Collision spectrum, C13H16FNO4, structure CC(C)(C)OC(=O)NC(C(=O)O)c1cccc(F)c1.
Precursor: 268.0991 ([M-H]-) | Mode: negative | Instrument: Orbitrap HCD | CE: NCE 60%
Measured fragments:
- strong [> 30 %]: 57.0340 [C3H5O-] 73.0653 [C4H9O-] 95.0296 [C6H4F-] 120.0249 [C7H3FN-] 122.0405 [C7H5FN-]
- medium [5–30 %]: 75.0234 [C6H3-]
